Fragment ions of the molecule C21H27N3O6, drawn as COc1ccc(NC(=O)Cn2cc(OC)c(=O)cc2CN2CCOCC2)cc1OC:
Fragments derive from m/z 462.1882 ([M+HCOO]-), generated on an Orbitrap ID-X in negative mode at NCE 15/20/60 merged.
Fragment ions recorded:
m/z:
124.0397; 164.0348; 179.0816; 208.0840; 223.1075; 248.0790; 416.1818
Height:
16; 18; 19; 29; 29; 33; 100
